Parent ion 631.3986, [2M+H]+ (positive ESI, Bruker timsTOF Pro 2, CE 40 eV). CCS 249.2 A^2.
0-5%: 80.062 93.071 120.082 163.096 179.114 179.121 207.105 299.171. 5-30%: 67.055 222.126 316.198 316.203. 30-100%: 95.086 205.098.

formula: C18H25N3O2
fragments: 205.098 C11H13N2O2+; 95.086 C7H11+; 67.055 C5H7+
rdbe: 8
smiles: CC(=O)Nc1ccc(CCNC(=O)NC(C2CC2)C2CC2)cc1
name: N-[4-(2-{[(dicyclopropylmethyl)carbamoyl]amino}ethyl)phenyl]acetamide
